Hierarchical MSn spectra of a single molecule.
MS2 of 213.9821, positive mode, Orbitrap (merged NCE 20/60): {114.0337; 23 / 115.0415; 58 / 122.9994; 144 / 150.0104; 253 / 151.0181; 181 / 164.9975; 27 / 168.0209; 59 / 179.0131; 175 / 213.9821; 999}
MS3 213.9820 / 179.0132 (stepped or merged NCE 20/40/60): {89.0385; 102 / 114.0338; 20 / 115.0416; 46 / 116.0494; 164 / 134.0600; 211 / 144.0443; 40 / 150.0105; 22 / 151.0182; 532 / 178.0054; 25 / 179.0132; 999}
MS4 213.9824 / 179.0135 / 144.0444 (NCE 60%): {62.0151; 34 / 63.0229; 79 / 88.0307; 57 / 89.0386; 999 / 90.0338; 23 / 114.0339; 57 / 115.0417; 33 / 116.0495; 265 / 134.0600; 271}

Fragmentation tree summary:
C9H6Cl2NO+, minus Cl gives C9H6ClNO+, minus Cl gives C9H6NO+
Q: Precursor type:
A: [M+H]+
Q: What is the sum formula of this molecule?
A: C9H5Cl2NO
Q: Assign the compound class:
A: Quinolines and derivatives / Haloquinolines
Q: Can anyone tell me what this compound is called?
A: chloroxine
Q: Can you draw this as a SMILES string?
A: Clc1cc(Cl)c(O)c2ncccc12
